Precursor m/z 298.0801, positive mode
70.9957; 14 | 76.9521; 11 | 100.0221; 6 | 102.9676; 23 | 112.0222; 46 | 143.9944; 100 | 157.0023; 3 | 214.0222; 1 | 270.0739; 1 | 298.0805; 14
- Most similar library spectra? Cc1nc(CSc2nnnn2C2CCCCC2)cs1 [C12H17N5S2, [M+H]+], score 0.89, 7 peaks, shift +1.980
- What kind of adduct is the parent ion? [M+H]+
- Determine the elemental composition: C11H15N5OS2
- What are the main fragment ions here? 143.9944 C5H6NS2+; 112.0222 C5H6NS+; 100.0221 C4H6NS+
- What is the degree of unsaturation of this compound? 7
- Suggested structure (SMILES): Cc1nc(CSc2nnnn2C2CCOCC2)cs1
- MS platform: Bruker timsTOF Pro 2
- Which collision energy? stepped 20/40/60 eV
- CCS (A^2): 168.6
